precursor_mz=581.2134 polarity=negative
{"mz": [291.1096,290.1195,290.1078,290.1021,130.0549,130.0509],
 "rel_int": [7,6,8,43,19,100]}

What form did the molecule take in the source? [2M-H]-
Give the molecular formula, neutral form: C15H17NO5
What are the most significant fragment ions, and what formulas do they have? 290.1021 C15H16NO5-; 130.0509 C5H8NO3-
Which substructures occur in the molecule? carboxylic acid, amide, benzene ring, morpholine
Please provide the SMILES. O=C(O)C1CN(C(=O)Cc2ccc3c(c2)CCO3)CCO1
Proper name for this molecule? 4-[2-(2,3-dihydro-1-benzofuran-5-yl)acetyl]morpholine-2-carboxylic acid
Instrument: Bruker timsTOF Pro 2
Which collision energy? 40 eV
CCS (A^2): 228.5
